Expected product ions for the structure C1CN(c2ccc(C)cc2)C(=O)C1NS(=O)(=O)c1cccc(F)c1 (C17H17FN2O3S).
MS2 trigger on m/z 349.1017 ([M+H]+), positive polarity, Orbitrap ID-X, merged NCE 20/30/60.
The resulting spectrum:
91.0539 10 / 115.0009 11 / 118.0648 15 / 119.0727 65 / 120.0805 56 / 142.9959 12 / 162.1150 14 / 174.0913 24 / 188.0943 82 / 190.1101 15 / 278.0648 14 / 349.1015 100
